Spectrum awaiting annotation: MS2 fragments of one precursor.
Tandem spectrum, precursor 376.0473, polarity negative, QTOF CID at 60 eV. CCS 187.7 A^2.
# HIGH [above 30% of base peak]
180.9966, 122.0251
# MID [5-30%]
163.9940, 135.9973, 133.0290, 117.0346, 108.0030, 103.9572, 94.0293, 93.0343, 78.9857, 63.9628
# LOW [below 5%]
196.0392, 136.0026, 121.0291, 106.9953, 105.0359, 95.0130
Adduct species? [M-H]-
Formula: C17H15NO7S
Which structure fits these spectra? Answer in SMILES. CS(=O)(=O)c1ccccc1C(=O)Nc1cc2c(cc1C(=O)O)OCCO2
What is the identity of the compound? 7-(2-methanesulfonylbenzamido)-2,3-dihydro-1,4-benzodioxine-6-carboxylic acid
